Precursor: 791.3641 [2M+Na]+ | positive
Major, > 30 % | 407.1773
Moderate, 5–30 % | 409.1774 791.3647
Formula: C22H28N2O2S
Instrument: Bruker timsTOF Pro 2
Collision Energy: 20 eV
Ccs: 286.1
